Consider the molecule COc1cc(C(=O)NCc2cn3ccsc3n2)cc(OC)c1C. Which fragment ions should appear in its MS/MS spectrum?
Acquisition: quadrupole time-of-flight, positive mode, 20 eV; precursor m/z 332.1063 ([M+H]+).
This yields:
137.018 100 C6H5N2S+
179.071 77 C10H11O3+
315.081 32 C16H15N2O3S+
332.106 72 C16H18N3O3S+
